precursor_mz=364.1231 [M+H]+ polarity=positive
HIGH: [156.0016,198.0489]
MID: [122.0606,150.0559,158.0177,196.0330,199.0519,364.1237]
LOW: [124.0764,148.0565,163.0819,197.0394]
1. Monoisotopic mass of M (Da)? 363.1150
2. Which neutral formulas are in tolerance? C13H16F3N5O4 (+1.1 ppm), C18H19ClFN3O2 (+2.3 ppm), C14H17F4N5S (+4.8 ppm), C14H23FN3O3PS (-6.5 ppm), C12H26FNO6S2 (-7.5 ppm); 94 CHNOPSFCl formulas within 10 ppm
3. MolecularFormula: C18H19ClFN3O2
4. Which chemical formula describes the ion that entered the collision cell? C18H20ClFN3O2+
5. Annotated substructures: amide; aniline nitrogen; benzene ring; pyrrolidine; aryl fluoride; aryl chloride
6. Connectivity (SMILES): O=C(NC1CCN(c2ccc(Cl)cc2F)C1)c1onc2c1CCCC2
7. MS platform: Bruker timsTOF Pro 2
8. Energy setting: 40 eV
9. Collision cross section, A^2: 188.2
